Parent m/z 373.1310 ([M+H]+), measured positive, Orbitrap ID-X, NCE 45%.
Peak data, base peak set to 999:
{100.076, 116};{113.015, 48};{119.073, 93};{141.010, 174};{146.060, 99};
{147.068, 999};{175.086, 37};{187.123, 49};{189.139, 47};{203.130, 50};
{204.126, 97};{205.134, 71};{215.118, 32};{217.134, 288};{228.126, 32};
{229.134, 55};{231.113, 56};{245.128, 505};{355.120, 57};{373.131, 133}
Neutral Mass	372.1241
Fragments	245.128 C14H17N2O2+; 217.134 C13H17N2O+; 146.060 C9H8NO+; 141.010 C7H6ClO+; 100.076 C5H10NO+
Formula	C20H21ClN2O3
Rdbe	11
Smiles	Cc1ccc(NC(=O)COc2ccc(Cl)cc2)cc1N1CCCCC1=O
Name	2-(4-chlorophenoxy)-N-[4-methyl-3-(2-oxopiperidin-1-yl)phenyl]acetamide
